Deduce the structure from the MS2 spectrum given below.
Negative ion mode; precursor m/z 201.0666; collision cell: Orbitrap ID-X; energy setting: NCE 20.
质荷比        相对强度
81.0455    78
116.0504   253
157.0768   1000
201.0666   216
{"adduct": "[M-H]-", "neutral_losses": "CO2 (carbon dioxide) to 157.0768", "formula": "C11H10N2O2", "smiles": "Cc1ccn(-c2cccc(C(=O)O)c2)n1"}
